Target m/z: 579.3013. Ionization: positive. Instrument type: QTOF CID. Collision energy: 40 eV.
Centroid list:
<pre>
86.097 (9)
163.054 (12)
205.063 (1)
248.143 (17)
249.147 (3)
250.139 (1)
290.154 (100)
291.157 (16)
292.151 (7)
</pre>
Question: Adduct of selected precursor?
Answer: [2M+H]+
Question: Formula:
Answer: C12H23N3O3S
Question: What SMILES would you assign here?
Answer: CC(=O)N1CCCN(S(=O)(=O)N2CCCCC2)CC1
